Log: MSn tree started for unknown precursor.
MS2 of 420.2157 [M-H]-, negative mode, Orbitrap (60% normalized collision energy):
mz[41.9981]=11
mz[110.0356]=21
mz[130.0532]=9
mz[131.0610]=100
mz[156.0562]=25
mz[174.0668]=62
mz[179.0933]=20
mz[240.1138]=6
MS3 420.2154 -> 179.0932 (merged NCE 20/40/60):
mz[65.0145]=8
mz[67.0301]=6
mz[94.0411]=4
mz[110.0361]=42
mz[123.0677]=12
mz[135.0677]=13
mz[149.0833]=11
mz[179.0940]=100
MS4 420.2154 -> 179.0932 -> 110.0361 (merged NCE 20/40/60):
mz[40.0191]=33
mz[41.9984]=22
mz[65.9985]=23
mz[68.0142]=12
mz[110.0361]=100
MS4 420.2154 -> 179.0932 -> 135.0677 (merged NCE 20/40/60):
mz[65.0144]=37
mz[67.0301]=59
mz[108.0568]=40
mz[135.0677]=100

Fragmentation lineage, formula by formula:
C22H26N7O2- -(C14H15N3O)-> C8H11N4O- -(C2H4O)-> C6H7N4-
1. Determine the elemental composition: C22H27N7O2
2. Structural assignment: Cc1nc2c(C(=O)NC3CCCN(c4cc(N5CCOCC5)ncn4)C3)cccc2[nH]1
